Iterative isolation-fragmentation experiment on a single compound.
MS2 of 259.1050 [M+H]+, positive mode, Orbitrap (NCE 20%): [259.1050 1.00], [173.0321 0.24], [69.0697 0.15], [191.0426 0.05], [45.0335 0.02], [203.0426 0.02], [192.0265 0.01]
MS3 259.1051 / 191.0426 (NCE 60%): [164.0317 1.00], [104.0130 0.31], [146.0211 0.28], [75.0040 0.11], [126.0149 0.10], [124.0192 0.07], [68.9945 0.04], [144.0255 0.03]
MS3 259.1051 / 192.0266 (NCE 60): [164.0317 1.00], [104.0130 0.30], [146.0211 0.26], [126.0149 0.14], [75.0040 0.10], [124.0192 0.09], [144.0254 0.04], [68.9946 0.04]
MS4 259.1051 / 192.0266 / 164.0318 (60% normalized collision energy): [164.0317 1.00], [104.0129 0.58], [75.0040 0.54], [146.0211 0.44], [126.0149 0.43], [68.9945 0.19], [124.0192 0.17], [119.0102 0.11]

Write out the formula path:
C12H14F3N2O+, minus C5H8 gives C7H6F3N2O+
FORMULA: C12H13F3N2O
SMILES: CC(C)C1COC(c2ccc(C(F)(F)F)cn2)=N1
